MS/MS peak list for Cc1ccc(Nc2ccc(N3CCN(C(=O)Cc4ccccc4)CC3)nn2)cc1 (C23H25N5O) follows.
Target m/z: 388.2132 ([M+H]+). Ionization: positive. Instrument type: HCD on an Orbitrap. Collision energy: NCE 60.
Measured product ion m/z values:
strong (30-100%): m/z 91.0539 [C7H7+] / 227.1290 [C13H15N4+] / 270.1713 [C15H20N5+]
medium (5-30%): m/z 70.0648 [C4H8N+] / 83.0600 [C4H7N2+] / 136.0866 [C7H10N3+] / 169.0758 [C11H9N2+] / 186.1023 [C11H12N3+] / 201.1132 [C11H13N4+] / 253.1446 [C15H17N4+]
weak (0-5%): m/z 44.0493 [C2H6N+] / 108.0804 [C7H10N+] / 162.0913 [C10H12NO+] / 184.0866 [C11H10N3+] / 213.1137 [C12H13N4+] / 225.1134 [C13H13N4+]
